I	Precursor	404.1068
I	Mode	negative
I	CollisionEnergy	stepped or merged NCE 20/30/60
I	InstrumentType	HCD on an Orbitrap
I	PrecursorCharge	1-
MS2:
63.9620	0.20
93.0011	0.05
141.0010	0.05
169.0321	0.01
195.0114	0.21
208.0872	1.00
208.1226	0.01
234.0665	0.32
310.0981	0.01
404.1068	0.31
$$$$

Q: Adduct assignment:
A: [M-H]-
Q: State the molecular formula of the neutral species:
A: C22H19N3O3S
Q: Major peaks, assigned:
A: 234.0665 C14H8N3O-; 208.0872 C13H10N3-; 195.0114 C9H7O3S-
Q: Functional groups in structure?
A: amide; sulfone; benzene ring; imidazole
Q: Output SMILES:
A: CCS(=O)(=O)c1ccccc1C(=O)Nc1ccccc1-c1nc2ccccc2[nH]1
